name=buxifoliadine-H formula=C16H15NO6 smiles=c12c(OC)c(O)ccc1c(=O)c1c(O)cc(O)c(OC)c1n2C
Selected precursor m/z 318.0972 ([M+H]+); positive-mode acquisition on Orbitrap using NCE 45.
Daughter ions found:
288.051 100 "C14H10NO6+"
303.074 19 "C15H13NO6+"
260.056 5 "C13H10NO5+"
84.044 4
273.064 4 "C14H11NO5+"
285.064 3 "C15H11NO5+"
270.040 3 "C14H8NO5+"
286.035 2
